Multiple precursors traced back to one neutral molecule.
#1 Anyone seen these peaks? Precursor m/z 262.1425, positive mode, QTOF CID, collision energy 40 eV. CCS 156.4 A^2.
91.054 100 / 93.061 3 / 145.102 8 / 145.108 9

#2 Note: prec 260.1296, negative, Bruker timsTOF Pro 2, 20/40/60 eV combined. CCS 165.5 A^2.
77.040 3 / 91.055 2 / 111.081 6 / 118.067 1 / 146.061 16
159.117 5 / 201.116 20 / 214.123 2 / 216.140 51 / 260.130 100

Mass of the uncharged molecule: 261.1352 from 262.1425 as [M+H]+; 261.1369 from 260.1296 as [M-H]-.
FORMULA	C15H19NO3
FRAGMENTS	from the [M+H]+ precursor, 145.108 C7H15NO2+, 145.102 C11H13+, 91.054 C7H7+
SMILES	O=C(N(C)CC(=O)O)C1(c2ccccc2)CCCC1
